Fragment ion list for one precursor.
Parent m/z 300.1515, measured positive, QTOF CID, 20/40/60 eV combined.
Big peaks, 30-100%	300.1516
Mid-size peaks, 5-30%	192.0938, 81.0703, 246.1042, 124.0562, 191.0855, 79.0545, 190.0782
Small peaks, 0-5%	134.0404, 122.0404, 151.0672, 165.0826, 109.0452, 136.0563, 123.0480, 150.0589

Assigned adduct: [M+H]+. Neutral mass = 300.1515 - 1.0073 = 299.1442 Da.
Only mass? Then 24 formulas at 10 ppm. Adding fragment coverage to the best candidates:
C14H19F2N3O2 -1.0 ppm, 85%
C17H18FN3O +2.8 ppm, 100%
C7H16F3N9O +4.1 ppm, 85%
C10H15F2N9 +7.9 ppm, 89%
C14H22FN3OS -8.5 ppm, 85%
Fragment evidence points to C17H18FN3O; deviation +2.8 ppm, 10 rings plus double bonds.
Working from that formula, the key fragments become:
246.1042 C13H13FN3O+, loss of C4H6
192.0938 C10H11FN3+, loss of C7H8O
190.0782 C10H9FN3+, loss of C7H10O
81.0703 C6H9+, loss of C11H10FN3O
79.0545 C6H7+, loss of C11H12FN3O
Confirmed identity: N-[4-(4-fluorophenyl)-1-methyl-1H-imidazol-5-yl]cyclohex-3-ene-1-carboxamide, C17H18FN3O, Cn1cnc(-c2ccc(F)cc2)c1NC(=O)C1CC=CCC1
